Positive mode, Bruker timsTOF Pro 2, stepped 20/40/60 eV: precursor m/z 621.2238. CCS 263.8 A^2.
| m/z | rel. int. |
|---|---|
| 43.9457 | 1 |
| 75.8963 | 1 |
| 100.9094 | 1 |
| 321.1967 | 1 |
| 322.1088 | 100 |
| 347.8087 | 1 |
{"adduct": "[2M+Na]+", "formula": "C15H14FN5O"}
